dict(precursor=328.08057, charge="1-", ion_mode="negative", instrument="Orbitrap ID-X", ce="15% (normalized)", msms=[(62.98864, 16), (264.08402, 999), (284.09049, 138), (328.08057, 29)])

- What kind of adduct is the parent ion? [M-H]-
- Formula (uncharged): C15H14F3NO4
- Label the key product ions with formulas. 284.09049 C14H13F3NO2-, 264.08402 C14H12F2NO2-
- What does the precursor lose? CO2 (carbon dioxide) to 284.09049
- Any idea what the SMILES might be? O=C(C1COc2ccccc21)N1CCC(C(=O)O)(C(F)(F)F)C1
- Name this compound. 1-(2,3-dihydro-1-benzofuran-3-carbonyl)-3-(trifluoromethyl)pyrrolidine-3-carboxylic acid
